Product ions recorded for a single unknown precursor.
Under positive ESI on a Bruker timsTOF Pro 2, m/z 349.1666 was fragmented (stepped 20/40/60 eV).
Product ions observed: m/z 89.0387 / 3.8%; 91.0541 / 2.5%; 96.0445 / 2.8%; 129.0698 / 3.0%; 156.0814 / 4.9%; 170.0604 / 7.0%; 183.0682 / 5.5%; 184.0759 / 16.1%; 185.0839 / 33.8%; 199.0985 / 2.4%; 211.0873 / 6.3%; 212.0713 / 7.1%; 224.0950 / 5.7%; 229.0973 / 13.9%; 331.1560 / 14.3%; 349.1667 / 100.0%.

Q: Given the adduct [M+H]+, what is the neutral mass? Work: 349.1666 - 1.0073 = 348.1593 Da.
Neutral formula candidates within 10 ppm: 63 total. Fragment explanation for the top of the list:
C17H21FN4O3 -1.3 ppm, 100%
C20H20N4O2 +2.0 ppm, 100%
C10H18F2N10O2 +3.2 ppm, 100%
Equal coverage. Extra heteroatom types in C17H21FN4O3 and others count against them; C20H20N4O2 stands (+2.0 ppm, RDBE 13).
Subformula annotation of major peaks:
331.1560 C20H19N4O+, loss of water (H2O)
229.0973 C13H13N2O2+, loss of C7H8N2
224.0950 C14H12N2O+, loss of C6H9N2O
212.0713 C13H10NO2+, loss of C7H11N3
211.0873 C13H11N2O+, loss of C7H10N2O
184.0759 C12H10NO+, loss of C8H11N3O
170.0604 C11H8NO+, loss of C9H13N3O
156.0814 C11H10N+, loss of C9H11N3O2
89.0387 C7H5+, loss of C13H16N4O2
Verdict: Cc1ccc(C(=O)Nc2[nH]nc(C3CC3)c2C)cc1Oc1ccncc1 (formula C20H20N4O2).
